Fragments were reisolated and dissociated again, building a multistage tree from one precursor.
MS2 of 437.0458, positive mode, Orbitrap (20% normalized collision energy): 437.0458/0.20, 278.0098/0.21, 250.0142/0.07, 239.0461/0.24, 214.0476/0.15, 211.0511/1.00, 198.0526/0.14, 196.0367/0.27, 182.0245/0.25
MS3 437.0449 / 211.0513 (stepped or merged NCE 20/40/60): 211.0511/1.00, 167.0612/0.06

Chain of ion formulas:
C16H18N2NaO7S2+, minus C9H6O5S gives C7H12N2NaO2S+
Selected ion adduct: [M+Na]+
Elemental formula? C16H18N2O7S2
Structural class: Carboxylic acids and derivatives / Amino acids, peptides, and analogues
Structural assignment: CC1(C)SC2C(NC(=O)C(c3ccccc3)S(=O)(=O)O)C(=O)N2C1C(=O)O
Q: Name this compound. Sulbenicillin
